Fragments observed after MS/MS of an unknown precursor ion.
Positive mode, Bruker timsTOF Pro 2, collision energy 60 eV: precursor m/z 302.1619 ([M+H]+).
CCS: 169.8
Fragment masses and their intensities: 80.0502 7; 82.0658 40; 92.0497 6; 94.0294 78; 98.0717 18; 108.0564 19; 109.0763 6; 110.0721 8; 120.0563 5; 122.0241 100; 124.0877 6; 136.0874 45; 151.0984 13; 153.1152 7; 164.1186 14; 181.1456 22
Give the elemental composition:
C15H19N5O2
What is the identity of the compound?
5-[4-(4-ethyl-4H-1,2,4-triazol-3-yl)piperidine-1-carbonyl]pyridin-2-ol
Output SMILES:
n1ncn(CC)c1C1CCN(C(=O)c2ccc(O)nc2)CC1
